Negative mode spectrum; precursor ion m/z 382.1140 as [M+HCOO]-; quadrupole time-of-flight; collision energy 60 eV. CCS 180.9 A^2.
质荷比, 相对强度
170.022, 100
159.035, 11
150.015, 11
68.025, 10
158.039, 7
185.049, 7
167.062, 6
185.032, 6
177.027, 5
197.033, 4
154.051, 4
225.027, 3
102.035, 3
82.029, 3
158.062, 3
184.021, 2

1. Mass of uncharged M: 337.1150
2. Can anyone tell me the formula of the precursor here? C16H15F3N5O3-
3. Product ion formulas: 197.033 C9H4F3N2-, 185.032 C8H4F3N2-, 177.027 C9H3F2N2-, 170.022 C8H3F3N-, 167.062 C11H7N2-, 159.035 C9H4FN2-, 150.015 C8H2F2N-, 68.025 C2H2N3-
4. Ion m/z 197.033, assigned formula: C9H4F3N2-
5. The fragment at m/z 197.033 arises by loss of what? C7H11N3O3
6. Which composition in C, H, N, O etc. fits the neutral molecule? C15H14F3N5O
7. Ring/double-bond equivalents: 10
8. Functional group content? alcohol, aniline nitrogen, nitrile, benzene ring, pyrrolidine, trifluoromethyl
9. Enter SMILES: N#Cc1cc(N2CCC(O)(Cn3ccnn3)C2)ccc1C(F)(F)F
